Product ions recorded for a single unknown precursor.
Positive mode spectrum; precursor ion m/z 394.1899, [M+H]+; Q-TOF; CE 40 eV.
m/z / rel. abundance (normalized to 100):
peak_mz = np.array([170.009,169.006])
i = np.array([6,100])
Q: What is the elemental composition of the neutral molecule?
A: C20H28ClN3O3
Q: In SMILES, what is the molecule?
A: COc1cc(Cl)ccc1C(=O)N1CCC(CC(=O)N2CCN(C)CC2)CC1
